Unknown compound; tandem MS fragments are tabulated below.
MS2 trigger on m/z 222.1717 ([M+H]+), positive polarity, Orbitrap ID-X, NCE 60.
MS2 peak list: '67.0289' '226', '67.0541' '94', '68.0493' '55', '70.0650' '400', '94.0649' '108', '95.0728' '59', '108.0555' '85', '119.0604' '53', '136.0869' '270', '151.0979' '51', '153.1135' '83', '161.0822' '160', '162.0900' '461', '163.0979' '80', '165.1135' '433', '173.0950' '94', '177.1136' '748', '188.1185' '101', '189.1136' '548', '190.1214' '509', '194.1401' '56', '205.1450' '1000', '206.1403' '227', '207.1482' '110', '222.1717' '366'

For [M+H]+ the neutral molecule weighs 222.1717 - 1.0073 = 221.1644.
Within 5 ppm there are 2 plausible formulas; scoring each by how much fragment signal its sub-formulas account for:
C11H19N5 +1.7 ppm, 85%
C8H20FN5O -3.5 ppm, 8%
Fragments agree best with C11H19N5, which has 5 rings plus double bonds and a +1.7 ppm error.
How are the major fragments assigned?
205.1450 C11H17N4+, loss of ammonia (H3N)
190.1214 C10H14N4+, loss of CH6N
189.1136 C10H13N4+, loss of CH7N
177.1136 C9H13N4+, loss of C2H7N
162.0900 C8H10N4+, loss of C3H10N
The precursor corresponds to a C11H19N5 species with structure C1(N)CCN(c2cc(C(C)C)nc(N)n2)C1.
Chiral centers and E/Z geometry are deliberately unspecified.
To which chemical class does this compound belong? Organic nitrogen compounds > Organonitrogen compounds > Amines
